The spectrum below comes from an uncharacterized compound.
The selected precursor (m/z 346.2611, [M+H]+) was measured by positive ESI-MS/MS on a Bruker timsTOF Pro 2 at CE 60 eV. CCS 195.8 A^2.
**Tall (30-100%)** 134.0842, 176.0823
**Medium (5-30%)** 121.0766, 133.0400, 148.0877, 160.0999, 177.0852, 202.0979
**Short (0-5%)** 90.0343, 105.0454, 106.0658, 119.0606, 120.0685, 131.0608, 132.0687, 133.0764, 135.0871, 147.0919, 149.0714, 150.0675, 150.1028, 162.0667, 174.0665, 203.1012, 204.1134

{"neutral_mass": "345.2529", "fragments": "202.0979 C11H12N3O+; 176.0823 C9H10N3O+; 134.0842 C8H10N2+", "formula": "C19H31N5O", "smiles": "CCN1CCN(c2cc(CNC(=O)NC3CCCC3C)ccn2)CC1"}
